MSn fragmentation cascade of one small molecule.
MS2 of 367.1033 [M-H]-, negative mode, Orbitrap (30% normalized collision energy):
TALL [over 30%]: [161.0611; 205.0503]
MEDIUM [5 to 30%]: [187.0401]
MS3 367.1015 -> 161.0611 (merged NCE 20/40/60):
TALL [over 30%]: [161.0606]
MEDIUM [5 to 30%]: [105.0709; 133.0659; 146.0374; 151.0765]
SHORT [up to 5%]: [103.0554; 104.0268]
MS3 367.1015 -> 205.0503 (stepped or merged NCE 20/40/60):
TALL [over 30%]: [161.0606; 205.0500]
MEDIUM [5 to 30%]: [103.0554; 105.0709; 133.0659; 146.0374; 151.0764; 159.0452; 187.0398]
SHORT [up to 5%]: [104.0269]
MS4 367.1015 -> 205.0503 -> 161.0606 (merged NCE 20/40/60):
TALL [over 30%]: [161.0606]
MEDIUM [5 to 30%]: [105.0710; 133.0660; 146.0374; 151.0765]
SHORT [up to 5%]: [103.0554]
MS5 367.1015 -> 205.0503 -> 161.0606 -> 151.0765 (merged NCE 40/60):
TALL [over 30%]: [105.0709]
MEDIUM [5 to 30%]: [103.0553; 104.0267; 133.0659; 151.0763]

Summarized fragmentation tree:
C17H19O9- -(C7H10O7)-> C10H9O2-
C17H19O9- -(C6H10O5)-> C11H9O4- -(CO2)-> C10H9O2-
What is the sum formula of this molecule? C17H20O9
Biosynthetic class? Shikimates and Phenylpropanoids > Coumarins > Simple coumarins
So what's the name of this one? Cnidioside A
Tentative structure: O=C(O)CCc1cc2ccoc2cc1OC1OC(CO)C(O)C(O)C1O
Which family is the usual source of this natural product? Apiaceae
